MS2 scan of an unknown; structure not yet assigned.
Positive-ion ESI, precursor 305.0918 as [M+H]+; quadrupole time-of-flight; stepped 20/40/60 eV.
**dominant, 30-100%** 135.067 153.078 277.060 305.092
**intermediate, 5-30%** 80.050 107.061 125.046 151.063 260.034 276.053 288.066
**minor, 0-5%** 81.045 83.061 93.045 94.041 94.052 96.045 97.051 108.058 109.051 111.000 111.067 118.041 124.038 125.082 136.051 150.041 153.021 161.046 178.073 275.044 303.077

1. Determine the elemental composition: C13H13ClN6O
2. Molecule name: 4-[3-(4-chlorophenyl)-1,2,4-oxadiazol-5-yl]-N3-ethyl-1H-pyrazole-3,5-diamine
3. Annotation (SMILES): CCNc1n[nH]c(N)c1-c1nc(-c2ccc(Cl)cc2)no1
